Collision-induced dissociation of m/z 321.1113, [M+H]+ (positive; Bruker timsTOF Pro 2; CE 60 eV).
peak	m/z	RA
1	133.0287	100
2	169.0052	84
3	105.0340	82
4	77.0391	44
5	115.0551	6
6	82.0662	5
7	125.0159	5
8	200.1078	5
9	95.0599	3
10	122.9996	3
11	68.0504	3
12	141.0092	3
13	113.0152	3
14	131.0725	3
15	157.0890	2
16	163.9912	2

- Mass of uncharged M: 320.1040
- Predicted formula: C15H17ClN4O2
- Precursor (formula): C15H18ClN4O2+
- Key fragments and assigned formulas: 169.0052 C8H6ClO2+; 133.0287 C8H5O2+; 105.0340 C7H5O+; 82.0662 C5H8N+; 77.0391 C6H5+
- Characteristic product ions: 125.0159 = chlorobenzyl, 105.0340 = benzoyl, 77.0391 = phenyl
- Structural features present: carboxylic acid; tertiary amine; benzene ring; piperidine; aryl chloride
- Structure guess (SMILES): O=C(O)c1cccc(CN2CCCC(n3ccnn3)C2)c1Cl
